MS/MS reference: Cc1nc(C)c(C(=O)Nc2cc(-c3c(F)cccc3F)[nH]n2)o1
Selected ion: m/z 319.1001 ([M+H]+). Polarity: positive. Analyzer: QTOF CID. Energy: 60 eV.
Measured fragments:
(68.0503;35)
(96.0451;25)
(98.0607;100)
(120.0246;23)
(127.0338;64)
(147.0356;52)
(154.0442;39)
(160.0434;25)
Ion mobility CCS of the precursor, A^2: 172.4
